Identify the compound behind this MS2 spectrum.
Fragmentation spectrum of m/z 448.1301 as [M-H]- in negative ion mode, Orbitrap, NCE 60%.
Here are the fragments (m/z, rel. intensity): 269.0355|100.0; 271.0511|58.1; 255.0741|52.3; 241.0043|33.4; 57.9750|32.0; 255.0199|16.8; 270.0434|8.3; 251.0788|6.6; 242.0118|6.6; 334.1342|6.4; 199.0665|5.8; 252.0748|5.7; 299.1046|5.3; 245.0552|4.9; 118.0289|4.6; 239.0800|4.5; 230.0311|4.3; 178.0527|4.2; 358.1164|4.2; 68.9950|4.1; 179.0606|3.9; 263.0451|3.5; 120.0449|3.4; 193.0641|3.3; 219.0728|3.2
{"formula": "C22H22F3N3O2S", "smiles": "COc1ccc(CNC(=O)CSc2nc3c(c(C(F)(F)F)c2C#N)CCCCC3)cc1"}
